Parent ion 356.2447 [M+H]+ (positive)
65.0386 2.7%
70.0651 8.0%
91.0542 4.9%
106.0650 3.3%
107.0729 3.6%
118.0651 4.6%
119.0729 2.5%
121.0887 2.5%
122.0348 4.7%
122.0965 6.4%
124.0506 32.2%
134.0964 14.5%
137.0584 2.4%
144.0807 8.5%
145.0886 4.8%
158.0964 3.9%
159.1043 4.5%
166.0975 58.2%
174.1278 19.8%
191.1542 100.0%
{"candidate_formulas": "C20H29N5O (+0.6 ppm), C20H37NS2 (+1.9 ppm), C19H33NO5 (+4.4 ppm); 11 CHNOPSFCl formulas within 5 ppm", "formula": "C20H29N5O", "fragments": "191.1542 C12H19N2+; 174.1278 C12H16N+; 166.0975 C8H12N3O+; 144.0807 C10H10N+; 134.0964 C9H12N+; 124.0506 C5H6N3O+; 122.0965 C8H12N+; 70.0651 C4H8N+", "smiles": "CCCc1cc(NC(=O)N2Cc3ccccc3N(C)CC2CC)n(C)n1", "instrument": "Orbitrap ID-X, MSn scans merged into one pseudo-MS2", "collision_energy": "merged NCE 15/20/40/60"}
